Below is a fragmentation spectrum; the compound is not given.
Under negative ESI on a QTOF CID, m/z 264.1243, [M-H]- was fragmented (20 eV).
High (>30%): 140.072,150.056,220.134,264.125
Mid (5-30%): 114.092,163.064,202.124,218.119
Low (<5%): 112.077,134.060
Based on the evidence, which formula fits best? C14H19NO4
Which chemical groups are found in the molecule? carboxylic acid; imide
Structure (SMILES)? CC(C)CC(C(=O)O)N1C(=O)C2CC=CCC2C1=O
What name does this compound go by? 2-(1,3-dioxo-2,3,3a,4,7,7a-hexahydro-1H-isoindol-2-yl)-4-methylpentanoic acid
